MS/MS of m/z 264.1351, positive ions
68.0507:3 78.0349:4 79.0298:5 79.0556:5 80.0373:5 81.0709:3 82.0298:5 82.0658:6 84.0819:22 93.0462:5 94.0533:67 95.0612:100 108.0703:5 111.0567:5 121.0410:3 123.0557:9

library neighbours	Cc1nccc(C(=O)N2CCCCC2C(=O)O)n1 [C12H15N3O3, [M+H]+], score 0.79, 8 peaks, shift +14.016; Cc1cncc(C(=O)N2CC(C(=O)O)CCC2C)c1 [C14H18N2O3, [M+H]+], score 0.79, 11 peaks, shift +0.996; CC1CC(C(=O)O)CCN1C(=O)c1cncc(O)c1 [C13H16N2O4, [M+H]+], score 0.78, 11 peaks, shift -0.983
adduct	[M+H]+
candidate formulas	C13H17N3O3 (+3.2 ppm), C12H22ClNO3 (-3.8 ppm), C11H14FN7 (-6.3 ppm), C8H18ClN7O (+6.4 ppm); 12 CHNOPSFCl formulas within 10 ppm
formula	C13H17N3O3
fragments	123.0557 C6H7N2O+; 95.0612 C5H7N2+; 94.0533 C5H6N2+; 84.0819 C5H10N+; 82.0658 C5H8N+
smiles	Cc1cc(C(=O)N2CCCCC2CC(=O)O)cnn1
instrument	Bruker timsTOF Pro 2
collision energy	60 eV
ccs	160.7
